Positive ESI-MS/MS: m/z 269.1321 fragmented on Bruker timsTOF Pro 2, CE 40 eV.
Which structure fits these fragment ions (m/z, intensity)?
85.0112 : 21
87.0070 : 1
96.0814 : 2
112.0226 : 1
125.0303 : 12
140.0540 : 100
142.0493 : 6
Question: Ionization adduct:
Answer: [M+H]+
Question: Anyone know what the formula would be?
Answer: C13H20N2O2S
Question: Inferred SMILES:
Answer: CCc1nc(C(C)NC(=O)C2(O)CCCC2)cs1
